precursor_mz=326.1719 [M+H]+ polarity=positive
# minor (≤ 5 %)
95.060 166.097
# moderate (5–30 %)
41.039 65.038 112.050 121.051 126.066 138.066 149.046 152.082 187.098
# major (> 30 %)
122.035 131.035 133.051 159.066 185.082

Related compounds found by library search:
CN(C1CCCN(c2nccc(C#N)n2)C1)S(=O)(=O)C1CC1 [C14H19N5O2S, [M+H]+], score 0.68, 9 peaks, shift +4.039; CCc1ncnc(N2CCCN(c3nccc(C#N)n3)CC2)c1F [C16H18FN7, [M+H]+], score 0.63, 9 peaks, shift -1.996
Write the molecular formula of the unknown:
C16H19N7O
SMILES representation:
C1CC1n1c(C2CCN(c3nccc(C#N)n3)CC2)nn(C)c1=O
Instrument:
Orbitrap ID-X
Energy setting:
NCE 60%
